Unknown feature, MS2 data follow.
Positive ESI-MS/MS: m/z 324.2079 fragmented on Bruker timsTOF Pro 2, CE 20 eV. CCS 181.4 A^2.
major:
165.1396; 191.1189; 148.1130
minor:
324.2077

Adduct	[M+H]+
Formula	C20H25N3O
Smiles	Cc1cccnc1C(NC(=O)NC1Cc2ccccc2C1)C(C)C
